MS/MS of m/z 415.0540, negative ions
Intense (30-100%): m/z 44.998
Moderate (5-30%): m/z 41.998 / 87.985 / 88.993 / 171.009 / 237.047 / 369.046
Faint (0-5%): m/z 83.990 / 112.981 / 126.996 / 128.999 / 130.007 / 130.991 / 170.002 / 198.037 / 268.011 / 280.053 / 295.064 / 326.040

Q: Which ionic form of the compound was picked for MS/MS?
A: [M+HCOO]-
Q: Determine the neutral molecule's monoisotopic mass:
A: 370.0558
Q: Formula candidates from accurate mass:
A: C17H14N4O2S2 (-0.1 ppm), C11H19ClF3O6P (-0.5 ppm), C10H20F2O8S2 (-2.6 ppm), C16H18O6S2 (+3.6 ppm); 92 CHNOPSFCl formulas within 5 ppm
Q: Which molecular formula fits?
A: C17H14N4O2S2
Q: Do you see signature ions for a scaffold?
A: 41.998 = cyanate
Q: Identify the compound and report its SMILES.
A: NC(=O)CSc1nnc(CN2c3ccccc3Sc3ccccc32)o1
Q: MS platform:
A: Orbitrap ID-X
Q: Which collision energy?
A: NCE 15%
